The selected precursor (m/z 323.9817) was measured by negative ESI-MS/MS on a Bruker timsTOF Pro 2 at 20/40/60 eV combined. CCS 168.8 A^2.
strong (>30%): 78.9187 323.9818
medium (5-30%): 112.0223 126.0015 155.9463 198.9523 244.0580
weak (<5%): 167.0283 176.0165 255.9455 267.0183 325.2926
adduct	[M-H]-
formula	C12H12BrN3OS
diagnostic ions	78.9187 = bromide
rdbe	8
smiles	Cc1nc(C)c(CNC(=O)c2cncc(Br)c2)s1
